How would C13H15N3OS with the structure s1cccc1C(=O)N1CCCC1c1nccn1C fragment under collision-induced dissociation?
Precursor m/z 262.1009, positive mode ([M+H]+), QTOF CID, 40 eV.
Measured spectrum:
81.045 3
83.061 3
94.066 2
95.061 3
107.061 4
110.990 38
119.061 11
120.069 30
133.076 9
135.092 100
Collision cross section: 156.8
